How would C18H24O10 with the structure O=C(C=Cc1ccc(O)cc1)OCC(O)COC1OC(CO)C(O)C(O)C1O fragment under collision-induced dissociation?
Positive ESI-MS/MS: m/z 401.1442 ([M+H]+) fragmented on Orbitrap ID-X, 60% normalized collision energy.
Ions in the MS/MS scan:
```
85.0281=3 C4H5O2+
91.0538=16 C7H7+
119.0487=34 C8H7O+
147.0437=100 C9H7O2+
```
